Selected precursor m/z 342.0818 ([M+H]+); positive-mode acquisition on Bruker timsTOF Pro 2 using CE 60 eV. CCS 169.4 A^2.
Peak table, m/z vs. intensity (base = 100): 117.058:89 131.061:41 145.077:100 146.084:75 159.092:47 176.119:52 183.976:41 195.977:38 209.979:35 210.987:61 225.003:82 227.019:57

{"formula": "C14H20BrN3O2", "groups": "amide; methoxy; pyridine; aryl bromide", "smiles": "COC(C)C(=O)N1CCc2c(Br)cnc(N(C)C)c2C1"}
